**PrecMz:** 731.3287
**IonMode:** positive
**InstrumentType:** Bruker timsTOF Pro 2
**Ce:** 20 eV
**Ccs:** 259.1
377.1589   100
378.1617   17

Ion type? [2M+Na]+
Suggest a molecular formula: C19H22N4O3
Identify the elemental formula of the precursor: C38H44N8NaO6+
